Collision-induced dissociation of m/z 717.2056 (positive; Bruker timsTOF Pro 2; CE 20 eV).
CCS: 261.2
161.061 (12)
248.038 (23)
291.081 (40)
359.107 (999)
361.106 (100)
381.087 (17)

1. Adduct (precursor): [2M+H]+
2. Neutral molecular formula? C18H18N2O4S
3. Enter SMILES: C(=O)(c1ccc(C(=O)N(C)Cc2ccco2)s1)N(C)Cc1ccco1
